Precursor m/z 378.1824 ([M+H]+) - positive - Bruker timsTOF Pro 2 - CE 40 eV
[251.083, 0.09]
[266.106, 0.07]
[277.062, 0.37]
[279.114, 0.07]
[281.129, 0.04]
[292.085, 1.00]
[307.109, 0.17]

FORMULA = C22H23N3O3
PRECURSOR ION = C22H24N3O3+
SMILES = COc1ccc(OC)c(-c2nn(-c3ccccc3)cc2C(=O)NCC2CC2)c1
